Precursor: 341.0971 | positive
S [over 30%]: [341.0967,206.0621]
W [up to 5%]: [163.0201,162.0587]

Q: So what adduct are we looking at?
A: [M+H]+
Q: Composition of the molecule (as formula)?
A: C15H17FN2O4S
Q: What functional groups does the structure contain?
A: amide; sulfone; tertiary amine; benzene ring; furan; aryl fluoride
Q: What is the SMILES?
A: O=C(NCCN1CCS(=O)(=O)CC1)c1cc2cc(F)ccc2o1
Q: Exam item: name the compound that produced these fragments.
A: N-[2-(1,1-dioxo-1lambda6-thiomorpholin-4-yl)ethyl]-5-fluoro-1-benzofuran-2-carboxamide
Q: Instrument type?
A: Bruker timsTOF Pro 2
Q: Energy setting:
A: 20 eV
Q: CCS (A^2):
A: 182.3
